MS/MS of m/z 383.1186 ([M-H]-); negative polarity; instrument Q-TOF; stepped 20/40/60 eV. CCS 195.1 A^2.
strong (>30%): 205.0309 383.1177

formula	C19H20N4O3S
groups	amide, methoxy, thioether, benzene ring
smiles	COc1ccc(CNC(=O)CSc2n[nH]c(=O)n2Cc2ccccc2)cc1
